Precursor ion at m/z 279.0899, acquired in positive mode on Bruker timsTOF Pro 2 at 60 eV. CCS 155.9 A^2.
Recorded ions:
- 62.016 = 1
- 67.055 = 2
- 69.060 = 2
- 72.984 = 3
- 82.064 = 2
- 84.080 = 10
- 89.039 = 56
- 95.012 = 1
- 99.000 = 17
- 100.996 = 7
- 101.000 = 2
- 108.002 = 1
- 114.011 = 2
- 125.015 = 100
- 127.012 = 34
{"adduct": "[M+H-NH3]+", "neutral_mass": "295.1088", "diagnostic_ions": "125.015 = chlorobenzyl; 84.080 = tetrahydropyridinium (piperidine type)", "formula": "C14H18ClN3O2", "rdbe": "7", "groups": "amide, urea, benzene ring, piperidine, aryl chloride", "smiles": "C1CCN(C(N)=O)CC1C(=O)NCc1ccccc1Cl"}
